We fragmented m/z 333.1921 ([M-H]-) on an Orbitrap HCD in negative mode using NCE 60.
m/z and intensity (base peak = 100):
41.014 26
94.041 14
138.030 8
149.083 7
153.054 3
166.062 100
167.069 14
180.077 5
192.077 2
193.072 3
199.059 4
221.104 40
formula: C17H26N4O3
smiles: O(CC)C(=O)c1n[nH]c(C2CCN(C(=O)C(C)(C=C)CC)CC2)n1
